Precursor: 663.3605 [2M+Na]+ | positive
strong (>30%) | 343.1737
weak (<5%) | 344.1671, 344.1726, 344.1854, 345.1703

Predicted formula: C16H24N4O3
MS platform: Bruker timsTOF Pro 2
Collision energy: 40 eV
Collision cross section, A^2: 272.3
